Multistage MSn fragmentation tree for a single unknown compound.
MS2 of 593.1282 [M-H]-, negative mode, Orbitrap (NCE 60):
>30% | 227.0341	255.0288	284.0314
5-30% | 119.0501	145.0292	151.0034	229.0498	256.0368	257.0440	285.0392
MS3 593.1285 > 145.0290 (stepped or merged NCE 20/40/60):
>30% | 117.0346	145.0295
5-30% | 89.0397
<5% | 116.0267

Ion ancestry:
C30H25O13- -(C21H20O11)-> C9H5O2-
Suggest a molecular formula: C30H26O13
Suggested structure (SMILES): O=C(C=Cc1ccc(O)cc1)OCC1OC(Oc2c(-c3ccc(O)cc3)oc3cc(O)cc(O)c3c2=O)C(O)C(O)C1O
Any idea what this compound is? Tiliroside
In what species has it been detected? Quercus ilex, Phlomoides spectabilis and others
